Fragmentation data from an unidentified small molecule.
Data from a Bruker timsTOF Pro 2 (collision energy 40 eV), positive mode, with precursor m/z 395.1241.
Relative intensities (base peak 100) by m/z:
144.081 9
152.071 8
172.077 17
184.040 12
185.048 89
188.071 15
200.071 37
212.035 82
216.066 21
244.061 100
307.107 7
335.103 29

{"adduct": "[M+H]+", "fragments": "335.103 C19H15N2O4+, 244.061 C13H10NO4+, 212.035 C12H6NO3+, 200.071 C12H10NO2+, 185.048 C11H7NO2+", "formula": "C21H18N2O6", "smiles": "COC(=O)C12CCC(=O)N1c1ccccc1C(=O)N2c1ccc2c(c1)OCCO2"}
